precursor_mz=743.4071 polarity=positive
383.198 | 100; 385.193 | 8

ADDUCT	[2M+Na]+
FORMULA	C17H32N2O4S
INSTRUMENT	Bruker timsTOF Pro 2
COLLISION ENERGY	40 eV
CCS	261.1
